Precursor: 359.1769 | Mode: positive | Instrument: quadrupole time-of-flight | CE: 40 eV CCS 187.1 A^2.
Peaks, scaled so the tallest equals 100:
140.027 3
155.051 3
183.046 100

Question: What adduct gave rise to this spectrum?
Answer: [M+H]+
Question: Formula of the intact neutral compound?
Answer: C20H23FN2O3
Question: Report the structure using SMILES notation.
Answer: COc1cc(F)c(C(=O)NCC2Cc3ccccc3N(C)C2)cc1OC
Question: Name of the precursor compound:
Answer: 2-fluoro-4,5-dimethoxy-N-[(1-methyl-1,2,3,4-tetrahydroquinolin-3-yl)methyl]benzamide
